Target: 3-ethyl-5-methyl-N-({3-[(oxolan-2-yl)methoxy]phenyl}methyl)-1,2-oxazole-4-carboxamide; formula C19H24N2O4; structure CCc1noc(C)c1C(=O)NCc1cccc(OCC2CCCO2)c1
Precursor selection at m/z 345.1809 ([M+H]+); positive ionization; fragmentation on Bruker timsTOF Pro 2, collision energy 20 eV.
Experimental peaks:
masses: [191.108, 173.097, 345.181, 145.065, 138.055, 147.081, 261.124, 85.065, 107.049, 133.065, 131.086, 145.101, 121.065, 83.049, 163.112, 131.049]
heights: [100, 49, 42, 42, 24, 23, 23, 18, 12, 12, 11, 10, 10, 5, 5, 5]
ion: ["C12H15O2+", "C12H13O+", "C19H25N2O4+", "C10H9O+", "C7H8NO2+", "C10H11O+", "C14H17N2O3+", "C5H9O+", "C7H7O+", "C9H9O+", "C10H11+", "C11H13+", "C8H9O+", "C5H7O+", "C11H15O+", "C9H7O+"]
